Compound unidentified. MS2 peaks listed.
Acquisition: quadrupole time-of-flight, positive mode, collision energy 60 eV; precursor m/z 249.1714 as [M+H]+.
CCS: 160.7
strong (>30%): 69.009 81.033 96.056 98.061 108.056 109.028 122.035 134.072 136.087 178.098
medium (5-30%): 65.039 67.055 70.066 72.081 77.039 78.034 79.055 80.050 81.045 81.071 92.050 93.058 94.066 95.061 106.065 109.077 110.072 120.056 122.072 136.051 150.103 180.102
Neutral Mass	248.1637
Precursor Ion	C13H21N4O+
Fragments	122.035 C5H4N3O+, 109.028 C4H3N3O+, 98.061 C5H8NO+
Diagnostic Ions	70.066 = pyrrolinium (proline/pyrrolidine immonium)
Formula	C13H20N4O
Rdbe	6
Groups	amide; pyrrolidine
Smiles	C1CCN(C(=O)c2nnc3n2CC(C)(C)CC3)C1
